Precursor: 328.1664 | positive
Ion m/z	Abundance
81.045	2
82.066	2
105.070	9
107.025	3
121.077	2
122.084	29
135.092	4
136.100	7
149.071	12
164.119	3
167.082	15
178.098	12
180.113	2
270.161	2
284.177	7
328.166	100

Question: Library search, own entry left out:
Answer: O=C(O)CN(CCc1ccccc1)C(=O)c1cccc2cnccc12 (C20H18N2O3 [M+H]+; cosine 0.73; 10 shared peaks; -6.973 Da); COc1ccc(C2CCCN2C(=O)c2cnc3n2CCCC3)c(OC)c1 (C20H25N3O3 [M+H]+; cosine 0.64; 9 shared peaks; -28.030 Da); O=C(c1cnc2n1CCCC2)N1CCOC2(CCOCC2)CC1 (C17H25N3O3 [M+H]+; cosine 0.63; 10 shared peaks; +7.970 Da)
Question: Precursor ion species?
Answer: [M+H]+
Question: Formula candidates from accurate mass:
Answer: C15H22FN3O4 (-1.0 ppm), C18H21N3O3 (+2.5 ppm), C13H21F4N3O2 (+6.5 ppm), C13H27F2N3S2 (-7.1 ppm), C12H26ClN3O5 (+9.2 ppm); 36 CHNOPSFCl formulas within 10 ppm
Question: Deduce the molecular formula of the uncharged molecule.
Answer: C18H21N3O3
Question: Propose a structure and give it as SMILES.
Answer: O=C(O)CN(CCc1ccccc1)C(=O)c1cnc2n1CCCC2
Question: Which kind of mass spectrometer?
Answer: Bruker timsTOF Pro 2
Question: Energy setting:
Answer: stepped 20/40/60 eV
Question: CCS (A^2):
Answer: 176.1
